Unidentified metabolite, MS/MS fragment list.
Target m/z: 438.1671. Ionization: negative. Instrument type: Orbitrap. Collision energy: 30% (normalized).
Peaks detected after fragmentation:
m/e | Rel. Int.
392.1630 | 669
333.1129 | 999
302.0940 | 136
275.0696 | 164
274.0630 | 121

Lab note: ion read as [M+HCOO]-, so M = 438.1671 - 44.9982 = 393.1689 Da.
Of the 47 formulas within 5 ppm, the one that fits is C22H23N3O4 (+0.1 ppm, RDBE 13).
Taking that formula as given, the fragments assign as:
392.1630 C22H22N3O4-, loss of formic acid from the adduct (CH2O2)
302.0940 C18H12N3O2-, loss of C5H12O4
274.0630 C16H8N3O2-, loss of C7H16O4
Class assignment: Diazanaphthalenes / Benzodiazines
Result: Erlotinib | C22H23N3O4 | C#Cc1cccc(Nc2ncnc3cc(OCCOC)c(OCCOC)cc23)c1
